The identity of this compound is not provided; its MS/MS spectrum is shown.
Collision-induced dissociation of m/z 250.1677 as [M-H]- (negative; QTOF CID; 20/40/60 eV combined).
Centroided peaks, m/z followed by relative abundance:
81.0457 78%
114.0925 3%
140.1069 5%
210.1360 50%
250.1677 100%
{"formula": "C12H21N5O", "rdbe": "5", "groups": "amide", "smiles": "CCC(CC)C(=O)NC(C)c1nnnn1C1CC1"}
